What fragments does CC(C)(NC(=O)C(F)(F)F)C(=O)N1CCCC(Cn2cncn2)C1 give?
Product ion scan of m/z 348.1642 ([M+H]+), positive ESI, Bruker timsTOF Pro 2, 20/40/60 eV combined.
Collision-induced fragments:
STRONG (> 30 %): 154.048	167.130	348.165 | MEDIUM (5–30 %): 98.097	279.132 | WEAK (≤ 5 %): 114.017
Collision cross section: 171.4
